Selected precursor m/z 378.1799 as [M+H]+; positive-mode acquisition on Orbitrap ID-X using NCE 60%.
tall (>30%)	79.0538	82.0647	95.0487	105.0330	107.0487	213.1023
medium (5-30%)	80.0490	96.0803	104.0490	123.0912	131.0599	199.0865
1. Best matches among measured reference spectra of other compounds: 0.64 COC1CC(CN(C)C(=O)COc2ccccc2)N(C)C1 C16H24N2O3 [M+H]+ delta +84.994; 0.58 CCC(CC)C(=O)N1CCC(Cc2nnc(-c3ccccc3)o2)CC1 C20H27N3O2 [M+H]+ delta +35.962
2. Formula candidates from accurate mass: C16H24N7O2P (-0.8 ppm), C22H23N3O3 (-3.5 ppm), C14H25ClFN7O2 (-4.3 ppm); 37 CHNOPSFCl formulas within 5 ppm
3. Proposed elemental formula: C22H23N3O3
4. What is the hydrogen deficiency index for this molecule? 13
5. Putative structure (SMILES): O=C(COc1ccccc1)N1CCC(Cc2nnc(-c3ccccc3)o2)CC1
6. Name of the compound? 2-PHENOXY-1-{4-[(5-PHENYL-1,3,4-OXADIAZOL-2-YL)METHYL]PIPERIDIN-1-YL}ETHAN-1-ONE
